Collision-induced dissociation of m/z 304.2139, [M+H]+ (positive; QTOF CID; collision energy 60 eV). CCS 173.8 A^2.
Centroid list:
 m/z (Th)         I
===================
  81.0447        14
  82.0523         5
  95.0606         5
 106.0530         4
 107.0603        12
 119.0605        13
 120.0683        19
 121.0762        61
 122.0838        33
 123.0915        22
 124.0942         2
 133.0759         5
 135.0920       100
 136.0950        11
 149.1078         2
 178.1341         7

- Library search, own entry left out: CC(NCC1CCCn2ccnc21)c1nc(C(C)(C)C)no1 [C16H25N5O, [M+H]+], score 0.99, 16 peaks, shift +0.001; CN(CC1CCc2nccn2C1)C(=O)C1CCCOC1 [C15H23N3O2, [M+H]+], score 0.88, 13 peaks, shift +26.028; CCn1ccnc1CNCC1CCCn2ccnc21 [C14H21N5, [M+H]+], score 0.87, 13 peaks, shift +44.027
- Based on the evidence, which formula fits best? C16H25N5O
- Functional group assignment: secondary amine; imidazole
- Output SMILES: CCCCc1noc(C(C)NCC2CCCn3ccnc32)n1
- Assigned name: [1-(3-butyl-1,2,4-oxadiazol-5-yl)ethyl]({5H,6H,7H,8H-imidazo[1,2-a]pyridin-8-yl}methyl)amine
